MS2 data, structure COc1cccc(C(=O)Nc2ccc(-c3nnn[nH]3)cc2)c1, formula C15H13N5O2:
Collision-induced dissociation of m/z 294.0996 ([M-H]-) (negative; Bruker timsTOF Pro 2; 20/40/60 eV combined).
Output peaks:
92.028;0.11
93.035;0.20 (C6H5O-)
222.056;0.15
223.063;0.13
238.087;0.48
266.094;1.00
294.101;0.29 (C15H12N5O2-)
Collision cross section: 172.9
